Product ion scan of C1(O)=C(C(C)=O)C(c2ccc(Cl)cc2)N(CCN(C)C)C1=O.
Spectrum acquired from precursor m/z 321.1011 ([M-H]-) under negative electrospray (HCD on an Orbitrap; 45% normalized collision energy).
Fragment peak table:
137.0154/13, 146.9601/16, 151.0310/18, 164.0025/60, 165.0103/64, 179.0259/100, 207.0207/27, 233.9958/17, 251.0948/7, 306.0768/32
321.0994/18
